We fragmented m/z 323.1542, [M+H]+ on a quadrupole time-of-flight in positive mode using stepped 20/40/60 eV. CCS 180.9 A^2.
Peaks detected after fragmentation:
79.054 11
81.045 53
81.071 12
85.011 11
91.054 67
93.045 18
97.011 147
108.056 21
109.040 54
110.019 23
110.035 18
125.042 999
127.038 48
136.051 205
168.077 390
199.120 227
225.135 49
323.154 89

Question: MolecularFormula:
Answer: C15H22N4O2S
Question: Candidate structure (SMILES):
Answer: COCCn1cc(NC(=O)N(C)C(C)c2ccc(C)s2)cn1
Question: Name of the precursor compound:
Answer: 3-[1-(2-methoxyethyl)-1H-pyrazol-4-yl]-1-methyl-1-[1-(5-methylthiophen-2-yl)ethyl]urea
